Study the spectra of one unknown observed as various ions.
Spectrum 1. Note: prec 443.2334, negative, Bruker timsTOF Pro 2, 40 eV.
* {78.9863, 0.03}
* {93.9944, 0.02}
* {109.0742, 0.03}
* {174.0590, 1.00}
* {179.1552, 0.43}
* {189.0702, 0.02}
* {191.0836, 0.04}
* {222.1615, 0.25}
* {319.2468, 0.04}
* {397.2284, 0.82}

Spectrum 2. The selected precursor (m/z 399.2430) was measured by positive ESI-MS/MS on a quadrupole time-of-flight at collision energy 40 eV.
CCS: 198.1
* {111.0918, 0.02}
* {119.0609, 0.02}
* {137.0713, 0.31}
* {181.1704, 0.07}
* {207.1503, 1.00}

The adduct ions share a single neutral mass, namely 398.2352 from 443.2334 as [M+HCOO]-, 398.2357 from 399.2430 as [M+H]+.
Q: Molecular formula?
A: C19H34N4O3S
Q: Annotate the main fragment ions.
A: from the [M+H]+ precursor, 207.1503 C12H19N2O+; 181.1704 C11H21N2+; 137.0713 C7H9N2O+
Q: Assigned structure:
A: CC(C)CCn1ncc(C(=O)NCC2CCN(S(C)(=O)=O)CC2)c1C(C)C
Q: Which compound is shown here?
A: N-[(1-methanesulfonylpiperidin-4-yl)methyl]-1-(3-methylbutyl)-5-(propan-2-yl)-1H-pyrazole-4-carboxamide
